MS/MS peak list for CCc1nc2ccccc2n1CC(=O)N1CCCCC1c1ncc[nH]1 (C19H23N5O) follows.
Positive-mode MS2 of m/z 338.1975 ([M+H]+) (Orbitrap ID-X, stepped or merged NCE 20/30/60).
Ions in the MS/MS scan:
INTENSE: [152.1181 [C8H14N3+], 159.0913 [C10H11N2+], 187.0865 [C11H11N2O+], 338.1971 [C19H24N5O+]]
MODERATE: [69.0445 [C3H5N2+], 84.0806 [C5H10N+], 109.0393, 131.0600 [C8H7N2+], 144.0679 [C9H8N2+], 147.0916 [C9H11N2+], 192.1131 [C10H14N3O+]]
FAINT: [92.0491 [C6H6N+]]
